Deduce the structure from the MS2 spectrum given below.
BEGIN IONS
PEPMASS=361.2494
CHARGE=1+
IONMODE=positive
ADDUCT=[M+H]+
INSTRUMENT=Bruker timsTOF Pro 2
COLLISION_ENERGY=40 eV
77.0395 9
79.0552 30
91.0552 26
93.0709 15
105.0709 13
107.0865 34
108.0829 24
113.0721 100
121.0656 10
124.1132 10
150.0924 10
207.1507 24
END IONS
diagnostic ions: 91.0552 = benzyl/tropylium, 77.0395 = phenyl
formula: C21H32N2O3
rdbe: 7
smiles: CC(CNC(=O)N1CCC(O)(C2CC2)CC1)Oc1ccc(C(C)C)cc1
